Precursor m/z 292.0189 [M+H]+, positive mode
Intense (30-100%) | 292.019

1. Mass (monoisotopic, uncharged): 291.0120
2. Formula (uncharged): C11H10BrN5
3. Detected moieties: aniline nitrogen, guanidine, benzene ring, aryl bromide
4. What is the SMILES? Brc1c(NC2=NCCN2)ccc2nccnc12
5. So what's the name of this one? brimonidine
6. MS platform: Orbitrap ID-X
7. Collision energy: 20% (normalized)
